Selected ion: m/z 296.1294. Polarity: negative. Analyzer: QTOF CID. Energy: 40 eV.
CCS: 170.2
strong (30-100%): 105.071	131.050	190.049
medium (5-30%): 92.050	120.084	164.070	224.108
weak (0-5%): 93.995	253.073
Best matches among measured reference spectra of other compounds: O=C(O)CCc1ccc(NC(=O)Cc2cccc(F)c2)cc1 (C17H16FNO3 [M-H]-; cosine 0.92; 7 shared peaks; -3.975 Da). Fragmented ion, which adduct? [M-H]-. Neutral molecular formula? C18H19NO3. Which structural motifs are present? carboxylic acid; amide; benzene ring. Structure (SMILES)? Cc1cccc(CC(=O)Nc2ccc(CCC(=O)O)cc2)c1.
